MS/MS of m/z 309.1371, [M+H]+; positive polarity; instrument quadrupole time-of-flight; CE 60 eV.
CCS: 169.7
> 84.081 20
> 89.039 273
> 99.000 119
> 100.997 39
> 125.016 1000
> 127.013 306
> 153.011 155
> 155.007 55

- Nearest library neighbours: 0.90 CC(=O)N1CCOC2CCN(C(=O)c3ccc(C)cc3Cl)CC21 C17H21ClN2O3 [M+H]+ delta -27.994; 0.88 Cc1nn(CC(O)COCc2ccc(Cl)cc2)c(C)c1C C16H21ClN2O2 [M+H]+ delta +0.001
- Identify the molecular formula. C16H21ClN2O2
- Formula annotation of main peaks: 153.011 C8H6ClO+; 125.016 C7H6Cl+; 89.039 C7H5+
- Structure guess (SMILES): CCC(=O)NC1CCCN(C(=O)c2cccc(Cl)c2C)C1
